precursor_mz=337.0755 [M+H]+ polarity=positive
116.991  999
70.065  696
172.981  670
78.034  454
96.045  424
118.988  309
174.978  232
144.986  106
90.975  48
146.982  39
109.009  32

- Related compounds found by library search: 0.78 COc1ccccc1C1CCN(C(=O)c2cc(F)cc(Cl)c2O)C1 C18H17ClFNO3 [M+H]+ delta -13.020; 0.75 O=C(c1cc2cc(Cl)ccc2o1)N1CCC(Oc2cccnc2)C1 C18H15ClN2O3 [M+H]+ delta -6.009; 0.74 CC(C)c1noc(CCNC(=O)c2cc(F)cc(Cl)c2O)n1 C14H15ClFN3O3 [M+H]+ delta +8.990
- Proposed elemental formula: C16H14ClFN2O3
- Ion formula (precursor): C16H15ClFN2O3+
- What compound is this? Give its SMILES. O=C(c1cc(F)cc(Cl)c1O)N1CCC(Oc2ccccn2)C1
- Title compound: 2-chloro-4-fluoro-6-[3-(pyridin-2-yloxy)pyrrolidine-1-carbonyl]phenol
- Instrument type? Bruker timsTOF Pro 2
- Energy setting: 60 eV
- Collision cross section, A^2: 170.6
